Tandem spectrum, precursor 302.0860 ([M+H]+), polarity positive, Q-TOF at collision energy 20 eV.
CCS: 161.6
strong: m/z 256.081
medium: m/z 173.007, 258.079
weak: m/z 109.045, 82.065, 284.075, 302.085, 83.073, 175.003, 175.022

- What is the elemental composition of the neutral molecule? C13H16FNO4S
- Which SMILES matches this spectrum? Cc1cc(S(=O)(=O)N2CCC(C)(C(=O)O)C2)ccc1F
